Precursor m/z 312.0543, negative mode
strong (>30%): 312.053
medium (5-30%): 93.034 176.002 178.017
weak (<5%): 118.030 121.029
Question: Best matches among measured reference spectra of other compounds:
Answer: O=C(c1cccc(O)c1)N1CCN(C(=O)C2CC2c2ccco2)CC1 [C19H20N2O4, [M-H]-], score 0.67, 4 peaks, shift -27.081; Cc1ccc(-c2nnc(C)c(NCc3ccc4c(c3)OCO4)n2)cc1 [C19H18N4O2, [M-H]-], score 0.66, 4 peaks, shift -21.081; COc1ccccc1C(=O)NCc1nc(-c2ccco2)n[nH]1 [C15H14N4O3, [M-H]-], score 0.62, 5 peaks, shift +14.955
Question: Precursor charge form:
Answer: [M-H]-
Question: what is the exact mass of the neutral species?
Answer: 313.0618
Question: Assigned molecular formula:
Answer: C16H12ClN3O2
Question: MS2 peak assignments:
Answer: 178.017 C8H5ClN3-; 176.002 C8H3ClN3-; 121.029 C7H5O2-; 93.034 C6H5O-
Question: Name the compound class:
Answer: Diazanaphthalenes / Benzodiazines
Question: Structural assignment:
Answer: Clc1ccc2ncnc(NCc3ccc4c(c3)OCO4)c2c1
Question: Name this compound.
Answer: MBCQ
Question: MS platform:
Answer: Orbitrap ID-X
Question: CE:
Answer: merged NCE 20/45/60
